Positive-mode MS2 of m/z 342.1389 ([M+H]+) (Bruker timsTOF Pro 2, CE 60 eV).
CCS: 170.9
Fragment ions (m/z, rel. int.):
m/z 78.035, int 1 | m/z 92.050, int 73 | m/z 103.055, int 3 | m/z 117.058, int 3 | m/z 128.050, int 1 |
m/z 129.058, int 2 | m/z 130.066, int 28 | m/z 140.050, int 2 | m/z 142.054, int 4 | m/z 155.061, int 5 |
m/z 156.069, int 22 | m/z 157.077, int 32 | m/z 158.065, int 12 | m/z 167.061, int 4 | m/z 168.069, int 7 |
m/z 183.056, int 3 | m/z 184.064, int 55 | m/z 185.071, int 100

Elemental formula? C17H19N5OS
Propose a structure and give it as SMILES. CN(C)Cc1csc(NC(=O)c2cccn2Cc2ccncc2)n1
Identity: N-{4-[(dimethylamino)methyl]-1,3-thiazol-2-yl}-1-[(pyridin-4-yl)methyl]-1H-pyrrole-2-carboxamide
